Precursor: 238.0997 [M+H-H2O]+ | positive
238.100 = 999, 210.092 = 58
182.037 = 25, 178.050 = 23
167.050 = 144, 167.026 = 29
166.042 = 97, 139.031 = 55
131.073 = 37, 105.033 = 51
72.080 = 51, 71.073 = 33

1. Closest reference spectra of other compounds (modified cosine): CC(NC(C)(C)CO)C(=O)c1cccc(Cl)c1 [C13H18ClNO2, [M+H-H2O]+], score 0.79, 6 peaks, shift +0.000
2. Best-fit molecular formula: C13H18ClNO2
3. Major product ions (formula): 166.042 C9H9ClN+; 139.031 C8H8Cl+; 131.073 C9H9N+; 105.033 C7H5O+; 72.080 C4H10N+; 71.073 C4H9N+
4. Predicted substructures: alcohol; secondary amine; benzene ring; morpholine; aryl chloride
5. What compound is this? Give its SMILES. CC1NC(C)(C)COC1(O)c1cccc(Cl)c1
6. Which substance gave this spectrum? Radafaxine
7. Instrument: Orbitrap ID-X
8. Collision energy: NCE 20%
